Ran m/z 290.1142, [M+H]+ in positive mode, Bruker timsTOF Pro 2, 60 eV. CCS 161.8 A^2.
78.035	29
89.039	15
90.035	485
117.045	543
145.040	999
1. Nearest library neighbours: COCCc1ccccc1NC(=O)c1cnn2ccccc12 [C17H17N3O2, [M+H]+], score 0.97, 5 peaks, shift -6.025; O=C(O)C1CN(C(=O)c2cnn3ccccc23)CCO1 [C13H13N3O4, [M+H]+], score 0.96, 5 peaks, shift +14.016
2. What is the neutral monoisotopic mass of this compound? 289.1063
3. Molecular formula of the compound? C14H15N3O4
4. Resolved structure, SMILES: O=C(O)CC1CN(C(=O)c2cnn3ccccc23)CCO1
